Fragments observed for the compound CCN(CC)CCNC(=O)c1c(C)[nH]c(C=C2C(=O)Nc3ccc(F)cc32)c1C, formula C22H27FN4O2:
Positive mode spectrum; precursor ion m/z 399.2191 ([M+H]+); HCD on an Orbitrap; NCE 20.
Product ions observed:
100.1118: 3 = C6H14N+ | 117.1384: 5 = C6H17N2+ | 143.1177: 3 = C7H15N2O+ | 283.0876: 98 = C16H12FN2O2+ | 326.1297: 100 = C18H17FN3O2+ | 399.2192: 61 = C22H28FN4O2+
